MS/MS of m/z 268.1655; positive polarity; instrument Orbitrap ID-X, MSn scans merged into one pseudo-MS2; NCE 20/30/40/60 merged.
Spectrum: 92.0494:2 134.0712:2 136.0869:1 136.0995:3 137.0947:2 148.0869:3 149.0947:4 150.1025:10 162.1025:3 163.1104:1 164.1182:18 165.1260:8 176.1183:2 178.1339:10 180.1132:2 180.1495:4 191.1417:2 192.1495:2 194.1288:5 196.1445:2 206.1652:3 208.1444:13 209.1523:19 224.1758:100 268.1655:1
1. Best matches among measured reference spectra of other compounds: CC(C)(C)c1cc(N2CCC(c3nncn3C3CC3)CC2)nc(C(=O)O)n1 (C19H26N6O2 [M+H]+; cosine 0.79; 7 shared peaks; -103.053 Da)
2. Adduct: [M+H]+
3. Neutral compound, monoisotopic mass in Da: 267.1583
4. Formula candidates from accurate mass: C13H21N3O3 (-0.3 ppm), C8H22ClN7O (+2.9 ppm), C7H22N7O2P (+3.6 ppm), C10H22FN3O4 (-4.5 ppm); 5 CHNOPSFCl formulas within 5 ppm
5. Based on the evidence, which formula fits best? C13H21N3O3
6. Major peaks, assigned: 224.1758 C12H22N3O+, 209.1523 C11H19N3O+, 208.1444 C11H18N3O+, 164.1182 C9H14N3+, 150.1025 C8H12N3+
7. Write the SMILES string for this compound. CCN(CCO)c1cc(C(C)(C)C)nc(C(=O)O)n1
